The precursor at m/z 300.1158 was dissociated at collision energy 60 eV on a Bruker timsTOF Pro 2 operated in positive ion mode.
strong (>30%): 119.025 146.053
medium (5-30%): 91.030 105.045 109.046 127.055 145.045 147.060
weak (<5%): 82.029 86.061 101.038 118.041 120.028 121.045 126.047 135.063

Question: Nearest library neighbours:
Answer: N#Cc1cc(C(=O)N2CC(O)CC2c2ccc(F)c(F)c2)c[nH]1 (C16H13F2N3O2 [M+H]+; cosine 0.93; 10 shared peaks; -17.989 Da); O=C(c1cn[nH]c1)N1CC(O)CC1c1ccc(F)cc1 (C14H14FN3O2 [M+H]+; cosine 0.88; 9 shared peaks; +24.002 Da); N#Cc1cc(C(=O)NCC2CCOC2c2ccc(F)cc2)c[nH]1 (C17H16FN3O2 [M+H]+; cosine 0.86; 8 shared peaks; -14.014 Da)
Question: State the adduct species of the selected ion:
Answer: [M+H]+
Question: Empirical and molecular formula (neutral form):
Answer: C16H14FN3O2
Question: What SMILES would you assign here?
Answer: N#Cc1cc(C(=O)N2CC(O)CC2c2ccc(F)cc2)c[nH]1
